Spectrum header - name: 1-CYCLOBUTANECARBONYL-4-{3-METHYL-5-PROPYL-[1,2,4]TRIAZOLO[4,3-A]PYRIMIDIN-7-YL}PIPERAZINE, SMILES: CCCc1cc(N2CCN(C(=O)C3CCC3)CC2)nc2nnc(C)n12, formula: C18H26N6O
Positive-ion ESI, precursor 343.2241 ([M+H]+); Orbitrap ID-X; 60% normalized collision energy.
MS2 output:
42.034 2 C2H4N+
55.054 5 C4H7+
56.049 4 C3H6N+
69.033 3 C4H5O+
70.065 13 C4H8N+
82.065 9 C5H8N+
96.081 5 C6H10N+
123.091 3 C7H11N2+
124.076 35 C7H10NO+
152.107 9 C9H14NO+
163.123 2
189.101 3 C9H11N5+
192.124 6 C9H14N5+
193.108 3
204.124 3 C10H14N5+
218.140 40 C11H16N5+
261.182 76 C13H21N6+
315.193 100 C16H23N6O+
343.224 9 C18H27N6O+
